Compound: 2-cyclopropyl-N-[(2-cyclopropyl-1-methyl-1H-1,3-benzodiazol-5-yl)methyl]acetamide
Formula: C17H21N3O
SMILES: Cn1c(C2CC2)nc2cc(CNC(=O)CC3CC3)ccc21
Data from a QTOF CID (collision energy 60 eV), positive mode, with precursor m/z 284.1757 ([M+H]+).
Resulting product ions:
s >30% | 171.0925
m 5-30% | 131.0610, 145.0764, 157.0766, 159.0888, 170.0842, 173.1064, 186.1129, 200.1190
